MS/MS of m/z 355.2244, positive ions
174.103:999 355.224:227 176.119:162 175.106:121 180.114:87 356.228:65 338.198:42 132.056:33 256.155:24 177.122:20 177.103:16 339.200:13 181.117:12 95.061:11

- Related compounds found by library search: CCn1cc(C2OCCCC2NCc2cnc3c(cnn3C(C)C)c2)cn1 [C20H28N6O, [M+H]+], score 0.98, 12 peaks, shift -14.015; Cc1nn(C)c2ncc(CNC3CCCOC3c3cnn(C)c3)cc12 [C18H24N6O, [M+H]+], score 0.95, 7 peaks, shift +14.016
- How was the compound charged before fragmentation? [M+H]+
- Which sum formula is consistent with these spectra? C19H26N6O
- Which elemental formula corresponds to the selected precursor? C19H27N6O+
- For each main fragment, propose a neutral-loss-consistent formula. 338.198 C19H24N5O+, 180.114 C9H14N3O+, 176.119 C10H14N3+, 174.103 C10H12N3+, 132.056 C7H6N3+
- Best-matching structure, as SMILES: CC(C)n1ncc2cc(CNC3CCCOC3c3cnn(C)c3)cnc21
- Which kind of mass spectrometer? Bruker timsTOF Pro 2
- CE: 20 eV
- CCS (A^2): 190.3
